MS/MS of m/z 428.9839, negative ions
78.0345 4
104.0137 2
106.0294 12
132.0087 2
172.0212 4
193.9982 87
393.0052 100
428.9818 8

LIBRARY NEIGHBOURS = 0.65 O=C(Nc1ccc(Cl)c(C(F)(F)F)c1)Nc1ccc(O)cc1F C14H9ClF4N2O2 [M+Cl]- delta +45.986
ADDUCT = [M+Cl]-
FORMULA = C15H8ClF5N2O3
FRAGMENTS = 393.0052 C15H7ClF5N2O3-; 193.9982 C7H4ClF3N-; 172.0212 C7H4F2NO2-; 106.0294 C6H4NO-; 78.0345 C5H4N-
NEUTRAL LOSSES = ClH (hydrogen chloride) to 393.0052
GROUPS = urea; benzene ring; trifluoromethyl; aryl chloride
SMILES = O=C(Nc1ccc2c(c1)OC(F)(F)O2)Nc1ccc(Cl)c(C(F)(F)F)c1
INSTRUMENT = Orbitrap ID-X
COLLISION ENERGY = stepped or merged NCE 15/20/60
